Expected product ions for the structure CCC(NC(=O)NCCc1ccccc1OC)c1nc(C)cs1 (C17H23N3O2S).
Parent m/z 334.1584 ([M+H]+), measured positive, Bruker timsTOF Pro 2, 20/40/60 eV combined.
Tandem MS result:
183.0591 (11)[C8H11N2OS+] 157.0800 (19)[C7H13N2S+] 152.1078 (6)[C9H14NO+] 142.0496 (5) 140.0533 (100)[C7H10NS+] 135.0810 (10)[C9H11O+] 112.0219 (10)[C5H6NS+] 105.0704 (4)[C8H9+] 100.0220 (3)[C4H6NS+] 73.0106 (4)
Collision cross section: 174.0
